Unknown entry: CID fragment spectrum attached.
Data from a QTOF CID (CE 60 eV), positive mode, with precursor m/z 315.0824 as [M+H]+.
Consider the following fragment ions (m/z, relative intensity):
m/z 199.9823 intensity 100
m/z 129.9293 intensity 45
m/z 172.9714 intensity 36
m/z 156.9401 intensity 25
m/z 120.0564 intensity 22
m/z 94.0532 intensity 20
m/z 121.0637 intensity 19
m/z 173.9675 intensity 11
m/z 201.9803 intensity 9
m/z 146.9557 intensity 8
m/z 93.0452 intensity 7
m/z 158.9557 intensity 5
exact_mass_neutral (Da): 314.0742. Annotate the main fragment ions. 199.9823 C6H7BrN3+, 156.9401 C4H2BrN2+, 120.0564 C6H6N3+. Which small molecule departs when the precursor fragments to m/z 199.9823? C6H13NO. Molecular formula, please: C12H19BrN4O. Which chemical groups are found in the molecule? methoxy; tertiary amine; aniline nitrogen; pyrimidine; aryl bromide. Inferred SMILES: COCCN(CCNc1ncncc1Br)C1CC1.
